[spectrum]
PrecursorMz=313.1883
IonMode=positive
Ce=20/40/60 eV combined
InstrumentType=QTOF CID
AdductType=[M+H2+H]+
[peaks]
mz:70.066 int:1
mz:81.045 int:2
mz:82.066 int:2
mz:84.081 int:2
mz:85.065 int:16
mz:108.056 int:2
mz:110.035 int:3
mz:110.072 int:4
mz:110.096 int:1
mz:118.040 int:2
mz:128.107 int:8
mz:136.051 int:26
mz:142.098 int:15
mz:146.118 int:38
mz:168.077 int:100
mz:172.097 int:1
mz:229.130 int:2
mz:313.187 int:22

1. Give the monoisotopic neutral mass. 310.1641
2. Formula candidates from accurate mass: C12H19FN8O (-3.9 ppm), C14H22N4O4 (+4.1 ppm), C12H24F2N4OS (+4.8 ppm), C16H29Cl2F (+7.5 ppm), C10H24FN6O2P (-9.2 ppm); 25 CHNOPSFCl formulas within 10 ppm
3. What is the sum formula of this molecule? C14H22N4O4
4. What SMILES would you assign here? COCCn1ccc(NC(=O)N2CCOC3(CCOC3)C2)n1
5. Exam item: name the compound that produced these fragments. N-[1-(2-methoxyethyl)-1H-pyrazol-3-yl]-2,6-dioxa-9-azaspiro[4.5]decane-9-carboxamide
